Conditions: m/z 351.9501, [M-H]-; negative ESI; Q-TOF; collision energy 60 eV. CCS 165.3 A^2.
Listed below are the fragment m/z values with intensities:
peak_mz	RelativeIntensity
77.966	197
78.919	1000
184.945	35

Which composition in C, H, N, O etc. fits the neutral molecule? C10H12BrNO6S. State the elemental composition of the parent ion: C10H11BrNO6S-. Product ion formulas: 78.919 Br-; 77.966 NO2S-. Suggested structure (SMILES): COc1ccc(S(=O)(=O)NCC(O)C(=O)O)c(Br)c1. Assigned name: (2S)-3-(2-bromo-4-methoxybenzenesulfonamido)-2-hydroxypropanoic acid.
